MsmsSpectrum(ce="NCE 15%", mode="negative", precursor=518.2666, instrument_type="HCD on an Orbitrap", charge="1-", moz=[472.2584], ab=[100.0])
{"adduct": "[M+HCOO]-", "formula": "C29H35N3O3", "smiles": "CCc1cccc2c3c([nH]c12)C(CC)(CC(=O)NCC1CC(=O)N(Cc2ccccc2)C1)OCC3"}
